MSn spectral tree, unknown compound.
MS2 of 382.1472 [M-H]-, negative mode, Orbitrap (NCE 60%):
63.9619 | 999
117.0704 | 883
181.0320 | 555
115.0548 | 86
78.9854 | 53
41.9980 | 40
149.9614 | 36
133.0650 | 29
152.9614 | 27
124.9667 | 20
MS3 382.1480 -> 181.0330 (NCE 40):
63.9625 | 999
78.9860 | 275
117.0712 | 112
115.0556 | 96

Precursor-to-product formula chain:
C22H24NO3S- -(C13H15NO)-> C9H9O2S-
formula: C22H25NO3S
name: N-[1-(3-methylphenyl)cyclopentyl]-1,1-dioxo-3,4-dihydro-2H-1lambda6-benzothiopyran-4-carboxamide
smiles: Cc1cccc(C2(NC(=O)C3CCS(=O)(=O)c4ccccc43)CCCC2)c1
